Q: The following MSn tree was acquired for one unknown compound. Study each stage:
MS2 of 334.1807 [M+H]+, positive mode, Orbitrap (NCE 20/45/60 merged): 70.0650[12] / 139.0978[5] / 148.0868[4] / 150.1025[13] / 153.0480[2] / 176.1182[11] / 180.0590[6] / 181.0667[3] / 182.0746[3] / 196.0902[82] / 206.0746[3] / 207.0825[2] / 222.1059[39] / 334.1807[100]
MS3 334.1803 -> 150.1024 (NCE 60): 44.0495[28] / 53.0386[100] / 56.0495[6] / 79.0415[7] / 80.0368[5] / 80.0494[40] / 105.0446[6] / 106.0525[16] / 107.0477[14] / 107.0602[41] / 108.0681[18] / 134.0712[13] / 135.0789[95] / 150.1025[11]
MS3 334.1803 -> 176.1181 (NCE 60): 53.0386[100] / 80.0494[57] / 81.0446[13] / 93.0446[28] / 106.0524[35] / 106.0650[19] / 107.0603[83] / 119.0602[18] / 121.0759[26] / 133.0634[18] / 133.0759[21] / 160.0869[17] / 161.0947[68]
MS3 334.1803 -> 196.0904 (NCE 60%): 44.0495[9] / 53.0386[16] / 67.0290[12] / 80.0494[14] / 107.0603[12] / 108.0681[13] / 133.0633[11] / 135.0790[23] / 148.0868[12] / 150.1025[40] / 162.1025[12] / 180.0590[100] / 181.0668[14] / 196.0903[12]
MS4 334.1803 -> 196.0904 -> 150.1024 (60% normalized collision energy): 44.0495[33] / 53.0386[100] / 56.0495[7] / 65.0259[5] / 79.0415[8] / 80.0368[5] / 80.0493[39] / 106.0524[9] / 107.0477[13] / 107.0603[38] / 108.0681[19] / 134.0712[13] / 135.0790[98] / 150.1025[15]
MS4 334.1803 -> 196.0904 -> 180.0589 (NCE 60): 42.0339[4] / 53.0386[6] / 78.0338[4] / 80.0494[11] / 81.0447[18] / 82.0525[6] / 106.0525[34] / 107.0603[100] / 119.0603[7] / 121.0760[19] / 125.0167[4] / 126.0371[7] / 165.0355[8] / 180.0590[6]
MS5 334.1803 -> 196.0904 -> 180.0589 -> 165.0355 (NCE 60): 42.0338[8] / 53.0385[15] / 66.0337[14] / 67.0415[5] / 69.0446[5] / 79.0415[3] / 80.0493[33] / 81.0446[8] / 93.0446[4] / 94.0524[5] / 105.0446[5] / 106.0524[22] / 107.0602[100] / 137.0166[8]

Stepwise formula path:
C15H24N7S+ -(C7H12N4S)-> C8H12N3+
C15H24N7S+ -(C5H10N4S)-> C10H14N3+
C15H24N7S+ -(C6H10N4)-> C9H14N3S+ -(CH2S)-> C8H12N3+
C15H24N7S+ -(C6H10N4)-> C9H14N3S+ -(CH4)-> C8H10N3S+ -(CH3)-> C7H7N3S+
formula	C15H23N7S
smiles	CCc1cc(N2CCN(CCn3nccn3)CC2)nc(SC)n1
name	4-ethyl-2-(methylsulfanyl)-6-{4-[2-(2H-1,2,3-triazol-2-yl)ethyl]piperazin-1-yl}pyrimidine
